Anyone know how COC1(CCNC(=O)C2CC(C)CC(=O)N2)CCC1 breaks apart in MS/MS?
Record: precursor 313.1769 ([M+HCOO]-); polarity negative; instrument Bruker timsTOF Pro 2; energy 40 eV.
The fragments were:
	110.0612 [13] "C6H8NO-"
	112.0758 [13] "C6H10NO-"
	122.0603 [3] "C7H8NO-"
	137.0707 [9] "C7H9N2O-"
	155.0822 [87] "C7H11N2O2-"
	235.1458 [13] "C13H19N2O2-"
	267.1705 [100] "C14H23N2O3-"
CCS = 179.7
